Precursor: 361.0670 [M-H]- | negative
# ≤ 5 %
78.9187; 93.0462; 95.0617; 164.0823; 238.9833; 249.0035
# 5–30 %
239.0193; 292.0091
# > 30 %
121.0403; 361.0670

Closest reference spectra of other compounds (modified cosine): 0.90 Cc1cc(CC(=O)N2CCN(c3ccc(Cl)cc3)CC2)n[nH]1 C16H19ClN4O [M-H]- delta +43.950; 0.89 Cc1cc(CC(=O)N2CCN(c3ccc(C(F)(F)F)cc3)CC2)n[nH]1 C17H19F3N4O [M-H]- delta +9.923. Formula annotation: C16H19BrN4O. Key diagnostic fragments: 78.9187 = bromide. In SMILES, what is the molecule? Cc1cc(CC(=O)N2CCN(c3cccc(Br)c3)CC2)n[nH]1. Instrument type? Bruker timsTOF Pro 2. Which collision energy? 20 eV. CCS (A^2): 178.8.
